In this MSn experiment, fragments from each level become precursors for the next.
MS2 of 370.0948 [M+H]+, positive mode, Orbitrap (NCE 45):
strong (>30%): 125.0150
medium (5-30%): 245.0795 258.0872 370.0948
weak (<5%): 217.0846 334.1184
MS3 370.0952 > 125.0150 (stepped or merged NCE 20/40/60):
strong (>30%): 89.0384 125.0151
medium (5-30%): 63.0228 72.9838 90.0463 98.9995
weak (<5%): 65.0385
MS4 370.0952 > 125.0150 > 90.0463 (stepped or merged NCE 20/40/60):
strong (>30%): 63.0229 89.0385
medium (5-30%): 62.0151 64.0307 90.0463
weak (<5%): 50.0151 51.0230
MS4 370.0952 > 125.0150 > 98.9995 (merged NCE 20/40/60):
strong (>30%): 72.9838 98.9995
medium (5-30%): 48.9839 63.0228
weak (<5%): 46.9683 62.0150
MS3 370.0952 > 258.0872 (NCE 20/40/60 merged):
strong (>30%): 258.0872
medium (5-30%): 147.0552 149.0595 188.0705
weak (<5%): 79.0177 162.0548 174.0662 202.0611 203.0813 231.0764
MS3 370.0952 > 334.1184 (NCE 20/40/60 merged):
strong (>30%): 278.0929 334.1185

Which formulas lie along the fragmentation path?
C19H17ClN3O3+ -(C12H11N3O3)-> C7H6Cl+ -(Cl)-> C7H6+
C19H17ClN3O3+ -(C12H11N3O3)-> C7H6Cl+ -(C2H2)-> C5H4Cl+
C19H17ClN3O3+ -(C6H5Cl)-> C13H12N3O3+
C19H17ClN3O3+ -(ClH)-> C19H16N3O3+
Provide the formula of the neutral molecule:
C19H16ClN3O3
In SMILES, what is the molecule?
O=c1c(NCc2ccccc2Cl)nccn1-c1ccc2c(c1)OCCO2
